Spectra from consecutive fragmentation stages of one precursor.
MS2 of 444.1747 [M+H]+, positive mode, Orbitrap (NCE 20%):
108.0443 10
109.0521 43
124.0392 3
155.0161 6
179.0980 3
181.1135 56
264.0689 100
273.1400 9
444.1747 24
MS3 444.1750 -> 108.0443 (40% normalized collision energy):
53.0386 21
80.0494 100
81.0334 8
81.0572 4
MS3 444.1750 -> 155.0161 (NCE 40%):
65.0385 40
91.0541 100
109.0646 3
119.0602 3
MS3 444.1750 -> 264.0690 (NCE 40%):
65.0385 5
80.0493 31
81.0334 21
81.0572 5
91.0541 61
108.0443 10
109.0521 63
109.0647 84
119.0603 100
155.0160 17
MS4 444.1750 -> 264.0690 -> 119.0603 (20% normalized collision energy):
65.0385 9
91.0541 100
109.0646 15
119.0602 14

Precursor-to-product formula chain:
C23H27FN3O3S+ -(C17H21FN2O2S)-> C6H6NO+
C23H27FN3O3S+ -(C16H20FN3O)-> C7H7O2S+
C23H27FN3O3S+ -(C10H13FN2)-> C13H14NO3S+
Top-ranked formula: C23H26FN3O3S. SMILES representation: Cc1ccc(S(=O)(=O)NCC(c2ccco2)N2CCN(c3ccccc3F)CC2)cc1.
